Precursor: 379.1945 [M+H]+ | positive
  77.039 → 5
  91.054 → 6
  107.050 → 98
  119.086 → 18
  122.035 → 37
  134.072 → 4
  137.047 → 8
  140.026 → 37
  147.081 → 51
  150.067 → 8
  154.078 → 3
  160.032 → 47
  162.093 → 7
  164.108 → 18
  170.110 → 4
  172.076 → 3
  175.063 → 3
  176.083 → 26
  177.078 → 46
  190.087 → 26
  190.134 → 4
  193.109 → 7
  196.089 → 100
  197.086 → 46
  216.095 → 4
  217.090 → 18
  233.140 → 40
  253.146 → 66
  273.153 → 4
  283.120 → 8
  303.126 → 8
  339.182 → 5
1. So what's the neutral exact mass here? 378.1867
2. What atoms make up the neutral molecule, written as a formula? C19H24F2N4O2
3. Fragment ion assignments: 253.146 C12H18FN4O+; 233.140 C12H17N4O+; 160.032 C5H4F2N3O+
4. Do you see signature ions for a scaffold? 91.054 = benzyl/tropylium; 77.039 = phenyl
5. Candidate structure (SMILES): n1cc(NC(=O)N2Cc3ccccc3OC(C)C2)c(C(F)F)n1CC(C)C
6. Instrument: Bruker timsTOF Pro 2
7. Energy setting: 40 eV
8. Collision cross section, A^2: 188.0
